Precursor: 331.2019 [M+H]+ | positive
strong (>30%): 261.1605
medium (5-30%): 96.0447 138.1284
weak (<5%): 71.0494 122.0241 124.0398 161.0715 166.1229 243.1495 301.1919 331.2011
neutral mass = 330.1943
formula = C19H26N2O3
smiles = O=C(c1ccnc(OC2CCOC2)c1)N1CCC2(CCCC2)CC1
instrument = Bruker timsTOF Pro 2
collision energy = 40 eV
ccs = 188.4
